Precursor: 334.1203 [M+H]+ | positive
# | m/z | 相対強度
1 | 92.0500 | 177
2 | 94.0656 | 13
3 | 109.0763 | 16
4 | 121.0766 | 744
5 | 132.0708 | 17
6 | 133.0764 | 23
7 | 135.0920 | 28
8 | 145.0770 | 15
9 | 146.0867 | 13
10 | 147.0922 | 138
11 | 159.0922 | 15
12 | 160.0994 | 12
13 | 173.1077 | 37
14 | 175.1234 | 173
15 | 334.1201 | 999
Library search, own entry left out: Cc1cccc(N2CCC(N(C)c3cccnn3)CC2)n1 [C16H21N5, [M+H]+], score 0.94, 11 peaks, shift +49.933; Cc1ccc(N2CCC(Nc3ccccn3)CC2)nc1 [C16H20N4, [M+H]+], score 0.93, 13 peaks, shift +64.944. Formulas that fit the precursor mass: C14H18F3N3OS (+2.3 ppm), C17H12FN7 (-2.4 ppm), C13H20ClF4NO2 (+3.5 ppm), C12H20F4NO3P (+4.0 ppm); 68 CHNOPSFCl formulas within 10 ppm. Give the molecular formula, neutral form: C14H18F3N3OS. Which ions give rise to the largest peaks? 175.1234 C11H15N2+; 173.1077 C11H13N2+; 147.0922 C9H11N2+; 121.0766 C7H9N2+; 92.0500 C6H6N+. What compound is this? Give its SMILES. N(C(=O)CSC(F)(F)F)C1CCN(c2cccc(C)n2)CC1. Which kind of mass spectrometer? Bruker timsTOF Pro 2. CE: stepped 20/40/60 eV. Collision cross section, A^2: 172.5.
